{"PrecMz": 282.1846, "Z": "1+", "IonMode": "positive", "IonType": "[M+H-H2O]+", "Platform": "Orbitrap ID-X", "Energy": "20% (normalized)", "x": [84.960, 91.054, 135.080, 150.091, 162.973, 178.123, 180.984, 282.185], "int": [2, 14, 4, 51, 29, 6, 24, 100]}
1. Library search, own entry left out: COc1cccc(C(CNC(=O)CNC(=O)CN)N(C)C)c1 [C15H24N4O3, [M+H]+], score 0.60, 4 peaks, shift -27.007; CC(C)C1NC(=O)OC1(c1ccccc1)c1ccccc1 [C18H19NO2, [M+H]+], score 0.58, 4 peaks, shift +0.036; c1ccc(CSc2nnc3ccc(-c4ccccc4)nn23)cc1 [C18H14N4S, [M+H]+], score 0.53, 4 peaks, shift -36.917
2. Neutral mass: 299.1885
3. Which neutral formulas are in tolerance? C14H26ClN5 (+0.7 ppm), C19H25NO2 (-2.1 ppm), C12H22FN7O (+3.0 ppm); 8 CHNOPSFCl formulas within 5 ppm
4. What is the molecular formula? C19H25NO2
5. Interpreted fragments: 178.123 C11H16NO+, 150.091 C9H12NO+, 135.080 C9H11O+, 91.054 C7H7+
6. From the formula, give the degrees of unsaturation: 8
7. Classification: Phenylpropanes
8. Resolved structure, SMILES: CC(CCc1ccccc1)NC(C)C(O)c1ccc(O)cc1
9. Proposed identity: Lopac-N-153
